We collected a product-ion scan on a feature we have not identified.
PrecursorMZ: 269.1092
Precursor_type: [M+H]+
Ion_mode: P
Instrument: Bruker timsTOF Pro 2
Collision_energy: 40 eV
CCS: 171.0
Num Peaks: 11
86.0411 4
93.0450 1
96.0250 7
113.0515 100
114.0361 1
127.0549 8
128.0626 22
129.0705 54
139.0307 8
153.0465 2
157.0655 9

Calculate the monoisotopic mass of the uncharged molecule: 268.1012. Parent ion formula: C16H14FN2O+. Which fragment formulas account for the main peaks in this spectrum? 157.0655 C11H9O+; 128.0626 C10H8+; 113.0515 C5H6FN2+. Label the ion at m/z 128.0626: C10H8+. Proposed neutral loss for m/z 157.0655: C5H5FN2. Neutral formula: C16H13FN2O. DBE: 11. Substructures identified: amide, benzene ring, pyridine, aryl fluoride. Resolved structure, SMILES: O=C(Nc1cncc(F)c1)C1C2Cc3ccccc3C21.
